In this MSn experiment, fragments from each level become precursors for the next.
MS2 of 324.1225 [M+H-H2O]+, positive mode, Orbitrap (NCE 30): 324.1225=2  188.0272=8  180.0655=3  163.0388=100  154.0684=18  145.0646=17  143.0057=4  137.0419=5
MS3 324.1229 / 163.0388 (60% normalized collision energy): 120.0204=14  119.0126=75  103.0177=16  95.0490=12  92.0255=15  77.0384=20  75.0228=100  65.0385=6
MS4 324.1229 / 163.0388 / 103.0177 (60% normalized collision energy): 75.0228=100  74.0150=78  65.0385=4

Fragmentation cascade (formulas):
C19H18NO4+, minus C10H11NO gives C9H7O3+, minus C2H4O2 gives C7H3O+
Best-fit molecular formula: C19H19NO5. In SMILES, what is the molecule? COC(=O)c1ccc(C(=O)NCC2(O)CCOc3ccccc32)cc1.
